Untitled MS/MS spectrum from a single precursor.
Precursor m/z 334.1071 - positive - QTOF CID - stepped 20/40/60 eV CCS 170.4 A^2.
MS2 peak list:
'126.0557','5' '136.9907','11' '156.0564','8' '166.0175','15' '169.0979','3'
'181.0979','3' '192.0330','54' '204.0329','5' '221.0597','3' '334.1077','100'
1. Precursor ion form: [M+H]+
2. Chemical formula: C15H16ClN5O2
3. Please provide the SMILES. CNC(=O)C1CC(=O)N(C2CN(c3ncc(C#N)cc3Cl)C2)C1
